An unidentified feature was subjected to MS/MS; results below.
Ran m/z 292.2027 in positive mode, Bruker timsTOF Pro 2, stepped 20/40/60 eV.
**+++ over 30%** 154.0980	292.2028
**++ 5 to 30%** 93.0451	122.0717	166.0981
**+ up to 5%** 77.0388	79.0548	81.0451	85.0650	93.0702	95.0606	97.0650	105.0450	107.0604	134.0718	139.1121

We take [M+H]+, so the intact neutral weighs 292.2027 - 1.0073 = 291.1954 Da.
9 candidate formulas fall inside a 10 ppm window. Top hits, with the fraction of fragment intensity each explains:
C9H25N9S +0.2 ppm, 64%
C16H25N3O2 +2.6 ppm, 100%
C14H30NO3P -3.1 ppm, 94%
Scoring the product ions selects C16H25N3O2 (mass error +2.6 ppm, RDBE 6).
Taking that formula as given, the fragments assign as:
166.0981 C8H12N3O+, loss of C8H14O
154.0980 C7H12N3O+, loss of C9H14O
139.1121 C9H15O+, loss of C7H11N3O
122.0717 C6H8N3+, loss of C10H18O2
93.0451 C5H5N2+, loss of C11H21NO2
Result: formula C16H25N3O2, SMILES COCc1nc(C)cc(NC(C2CC2)C2CCCCO2)n1
